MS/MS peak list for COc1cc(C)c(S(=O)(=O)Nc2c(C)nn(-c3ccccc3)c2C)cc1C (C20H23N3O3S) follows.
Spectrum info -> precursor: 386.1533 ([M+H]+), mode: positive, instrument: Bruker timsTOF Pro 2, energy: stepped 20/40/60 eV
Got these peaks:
- +++, above 30% of base peak: 186.1038 [C11H12N3+] / 386.1552 [C20H24N3O3S+]
- ++, 5-30%: 104.0502 / 118.0658 / 145.0768 / 146.0842 / 169.0771 [C11H9N2+]
- +, below 5%: 77.0390 [C6H5+] / 256.0588
Collision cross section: 193.5
